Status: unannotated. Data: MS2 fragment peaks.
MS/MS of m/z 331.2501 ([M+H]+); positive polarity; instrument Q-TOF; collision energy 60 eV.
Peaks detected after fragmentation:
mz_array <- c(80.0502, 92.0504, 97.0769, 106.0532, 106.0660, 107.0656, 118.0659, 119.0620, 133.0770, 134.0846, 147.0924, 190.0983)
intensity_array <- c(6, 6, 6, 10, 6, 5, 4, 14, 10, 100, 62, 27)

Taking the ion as [M+H]+, the neutral mass is 331.2501 - 1.0073 = 330.2428 Da.
Formula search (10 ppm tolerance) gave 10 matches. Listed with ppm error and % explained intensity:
C19H30N4O +2.6 ppm, 92%
C14H30F4N4 +6.6 ppm, 11%
C12H27FN10 +7.3 ppm, 52%
Most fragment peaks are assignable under C19H30N4O, so it is kept (+2.6 ppm, RDBE 7).
Assigned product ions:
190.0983 C10H12N3O+, loss of C9H19N
147.0924 C9H11N2+, loss of C10H20N2O
134.0846 C8H10N2+, loss of C11H21N2O
133.0770 C8H9N2+, loss of C11H22N2O
119.0620 C7H7N2+, loss of C12H24N2O
106.0532 C6H6N2+, loss of C13H25N2O
97.0769 C5H9N2+, loss of C14H22N2O
Annotation: C(=O)(NCCc1cnc(C2CC2)nc1)N(C)C(C)C1CCCCC1, C19H30N4O
